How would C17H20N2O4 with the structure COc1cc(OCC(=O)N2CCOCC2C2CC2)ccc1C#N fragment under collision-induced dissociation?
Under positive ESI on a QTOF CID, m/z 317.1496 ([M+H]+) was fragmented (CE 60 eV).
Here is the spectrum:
**Big peaks** 117.021 [C7H3NO+]; 85.053 [C4H7NO+]; 77.039 [C6H5+]
**Mid-size peaks** 102.034 [C7H4N+]; 82.066 [C5H8N+]; 104.050 [C7H6N+]; 89.026 [C6H3N+]; 132.045 [C8H6NO+]
